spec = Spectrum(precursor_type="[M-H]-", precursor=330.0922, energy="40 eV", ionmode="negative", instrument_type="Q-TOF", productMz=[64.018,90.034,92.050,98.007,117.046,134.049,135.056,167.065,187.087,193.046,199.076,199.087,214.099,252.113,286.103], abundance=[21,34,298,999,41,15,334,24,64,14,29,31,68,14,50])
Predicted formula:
C16H17N3O3S
Identify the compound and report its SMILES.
Cc1cnc(C(NC(=O)c2ccc(C(=O)O)c(C)n2)C2CC2)s1
